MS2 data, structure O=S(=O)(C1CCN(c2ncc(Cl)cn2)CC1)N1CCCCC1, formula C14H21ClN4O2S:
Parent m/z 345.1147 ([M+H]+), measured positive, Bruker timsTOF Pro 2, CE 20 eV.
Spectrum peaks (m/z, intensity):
intense, 30-100%	196.064
moderate, 5-30%	260.026 142.017 345.116
Collision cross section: 176.0
